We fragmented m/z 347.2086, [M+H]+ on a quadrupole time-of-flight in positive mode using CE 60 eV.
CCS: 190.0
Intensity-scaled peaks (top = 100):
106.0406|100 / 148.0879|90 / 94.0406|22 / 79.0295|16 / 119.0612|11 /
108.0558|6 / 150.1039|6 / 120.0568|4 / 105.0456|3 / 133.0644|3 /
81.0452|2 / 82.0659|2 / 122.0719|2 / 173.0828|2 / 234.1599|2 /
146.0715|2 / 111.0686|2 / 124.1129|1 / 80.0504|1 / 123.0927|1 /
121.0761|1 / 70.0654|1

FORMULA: C18H26N4O3
GROUPS: amide, aniline nitrogen, morpholine, pyrrolidine, pyrimidine
SMILES: CC1CN(C(=O)c2ccnc(N3CCCC3)n2)CC2(CCOCC2)O1
